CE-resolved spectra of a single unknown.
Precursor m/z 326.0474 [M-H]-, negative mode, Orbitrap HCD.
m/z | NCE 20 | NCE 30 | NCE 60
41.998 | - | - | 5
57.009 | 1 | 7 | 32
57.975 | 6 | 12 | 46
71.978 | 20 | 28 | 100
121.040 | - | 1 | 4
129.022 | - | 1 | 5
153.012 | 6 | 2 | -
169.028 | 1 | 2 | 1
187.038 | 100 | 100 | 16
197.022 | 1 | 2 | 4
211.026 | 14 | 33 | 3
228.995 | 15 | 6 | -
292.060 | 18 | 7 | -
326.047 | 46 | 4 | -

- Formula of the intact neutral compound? C12H14ClN5O2S
- Canonical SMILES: Cc1c(Cl)c(C(=O)NNC(=S)NCc2ccco2)nn1C
